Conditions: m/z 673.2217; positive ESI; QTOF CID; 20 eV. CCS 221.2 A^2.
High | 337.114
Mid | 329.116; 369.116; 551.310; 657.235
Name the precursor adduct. [2M+H]+. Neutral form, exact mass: 336.1068. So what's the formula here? C12H18F2N4O3S.
